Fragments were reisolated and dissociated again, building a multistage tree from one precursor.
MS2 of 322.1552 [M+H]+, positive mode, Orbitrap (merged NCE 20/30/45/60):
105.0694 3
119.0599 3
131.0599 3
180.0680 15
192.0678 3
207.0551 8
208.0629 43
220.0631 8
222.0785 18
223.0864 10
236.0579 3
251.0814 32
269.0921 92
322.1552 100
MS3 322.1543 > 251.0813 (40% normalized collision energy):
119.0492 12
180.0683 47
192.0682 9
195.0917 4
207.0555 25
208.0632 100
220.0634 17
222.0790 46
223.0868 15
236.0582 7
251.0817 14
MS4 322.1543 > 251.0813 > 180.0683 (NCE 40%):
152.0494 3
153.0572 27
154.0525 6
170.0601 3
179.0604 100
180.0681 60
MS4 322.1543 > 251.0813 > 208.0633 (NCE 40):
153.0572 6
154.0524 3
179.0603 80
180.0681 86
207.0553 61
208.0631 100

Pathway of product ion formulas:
C19H20N3O2+ -(C4H9N)-> C15H11N2O2+ -(C3H3O2)-> C12H8N2+
C19H20N3O2+ -(C4H9N)-> C15H11N2O2+ -(C2H3O)-> C13H8N2O+
Deduce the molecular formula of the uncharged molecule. C19H19N3O2
Canonical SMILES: COc1ccc(-c2c(C(=O)N3CCCC3)nc3ccccn23)cc1
Compound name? 1-[3-(4-METHOXYPHENYL)IMIDAZO[1,2-A]PYRIDINE-2-CARBONYL]PYRROLIDINE
